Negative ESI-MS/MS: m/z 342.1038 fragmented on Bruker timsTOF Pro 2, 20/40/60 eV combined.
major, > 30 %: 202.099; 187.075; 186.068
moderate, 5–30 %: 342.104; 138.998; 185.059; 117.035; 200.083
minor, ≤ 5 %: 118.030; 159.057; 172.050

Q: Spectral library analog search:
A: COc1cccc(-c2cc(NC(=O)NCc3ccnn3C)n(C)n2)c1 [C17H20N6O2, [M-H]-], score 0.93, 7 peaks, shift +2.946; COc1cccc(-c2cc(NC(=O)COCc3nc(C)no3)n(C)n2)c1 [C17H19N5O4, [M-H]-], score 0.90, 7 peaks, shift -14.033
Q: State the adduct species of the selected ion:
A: [M-H]-
Q: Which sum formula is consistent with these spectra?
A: C16H17N5O2S
Q: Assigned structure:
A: COc1cccc(-c2cc(NC(=O)NCc3nccs3)n(C)n2)c1
